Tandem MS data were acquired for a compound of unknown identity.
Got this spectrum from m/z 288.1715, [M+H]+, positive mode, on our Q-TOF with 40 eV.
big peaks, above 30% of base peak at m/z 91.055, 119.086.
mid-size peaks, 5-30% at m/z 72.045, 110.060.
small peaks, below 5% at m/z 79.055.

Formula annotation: C16H21N3O2. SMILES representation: CCc1noc(C)c1NC(=O)NC(C)(C)c1ccccc1.
